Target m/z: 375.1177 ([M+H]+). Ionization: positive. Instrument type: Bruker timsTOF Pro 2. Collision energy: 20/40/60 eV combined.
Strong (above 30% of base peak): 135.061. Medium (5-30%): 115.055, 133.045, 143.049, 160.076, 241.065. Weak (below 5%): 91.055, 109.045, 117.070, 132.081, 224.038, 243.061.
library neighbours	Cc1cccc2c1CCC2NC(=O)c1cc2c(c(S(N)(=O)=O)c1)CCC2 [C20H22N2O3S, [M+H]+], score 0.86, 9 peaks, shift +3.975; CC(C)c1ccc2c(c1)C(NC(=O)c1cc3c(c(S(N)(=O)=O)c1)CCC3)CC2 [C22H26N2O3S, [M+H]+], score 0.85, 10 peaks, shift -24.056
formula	C19H19FN2O3S
fragments	160.076 C10H10NO+; 143.049 C10H7O+; 135.061 C9H8F+; 133.045 C9H6F+; 115.055 C9H7+
diagnostic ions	109.045 = fluorobenzyl
name	N-(5-fluoro-2,3-dihydro-1H-inden-1-yl)-7-sulfamoyl-2,3-dihydro-1H-indene-5-carboxamide
smiles	NS(=O)(=O)c1cc(C(=O)NC2CCc3cc(F)ccc32)cc2c1CCC2
